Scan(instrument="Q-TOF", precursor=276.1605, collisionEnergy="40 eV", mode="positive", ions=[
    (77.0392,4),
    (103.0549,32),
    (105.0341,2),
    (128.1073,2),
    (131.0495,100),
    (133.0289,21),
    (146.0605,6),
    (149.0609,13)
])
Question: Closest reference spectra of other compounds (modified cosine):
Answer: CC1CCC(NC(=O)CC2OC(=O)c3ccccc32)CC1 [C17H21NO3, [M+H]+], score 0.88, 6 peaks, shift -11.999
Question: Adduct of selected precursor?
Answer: [M+H]+
Question: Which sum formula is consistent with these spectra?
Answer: C16H21NO3
Question: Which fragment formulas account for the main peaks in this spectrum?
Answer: 133.0289 C8H5O2+, 131.0495 C9H7O+, 103.0549 C8H7+
Question: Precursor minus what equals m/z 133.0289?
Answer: C8H17NO
Question: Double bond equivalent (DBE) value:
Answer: 7
Question: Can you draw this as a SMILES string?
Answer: CCC(CC)N(C)C(=O)CC1OC(=O)c2ccccc21
